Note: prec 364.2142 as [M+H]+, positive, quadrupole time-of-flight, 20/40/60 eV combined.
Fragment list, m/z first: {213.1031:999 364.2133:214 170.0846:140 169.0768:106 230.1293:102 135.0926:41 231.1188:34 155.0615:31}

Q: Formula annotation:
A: C21H25N5O
Q: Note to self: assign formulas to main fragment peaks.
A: 230.1293 C13H16N3O+; 213.1031 C13H13N2O+; 170.0846 C11H10N2+; 169.0768 C11H9N2+; 135.0926 C8H11N2+
Q: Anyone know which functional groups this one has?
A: amide; benzene ring; piperidine; pyrazole
Q: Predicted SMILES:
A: Cc1cc(C)cc(-n2nc(C(=O)N3CCCCC3c3cn[nH]c3)cc2C)c1
